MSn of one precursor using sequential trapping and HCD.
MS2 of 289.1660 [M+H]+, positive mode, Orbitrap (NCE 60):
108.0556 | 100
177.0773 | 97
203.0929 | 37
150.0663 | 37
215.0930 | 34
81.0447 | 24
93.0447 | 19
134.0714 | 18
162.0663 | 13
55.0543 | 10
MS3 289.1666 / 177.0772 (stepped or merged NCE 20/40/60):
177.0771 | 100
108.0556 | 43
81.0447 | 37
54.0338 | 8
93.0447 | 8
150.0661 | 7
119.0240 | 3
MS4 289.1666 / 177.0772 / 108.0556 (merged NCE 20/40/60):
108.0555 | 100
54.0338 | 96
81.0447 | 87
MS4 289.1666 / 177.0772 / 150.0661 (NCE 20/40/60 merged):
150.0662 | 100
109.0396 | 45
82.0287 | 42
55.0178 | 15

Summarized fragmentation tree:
C15H21N4O2+, minus C7H12O gives C8H9N4O+, minus CHN gives C7H8N3O+
Question: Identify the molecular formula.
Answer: C15H20N4O2
Question: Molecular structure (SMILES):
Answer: Cc1nnc2ccc(C(=O)NC3CCOC(C)(C)C3)cn12
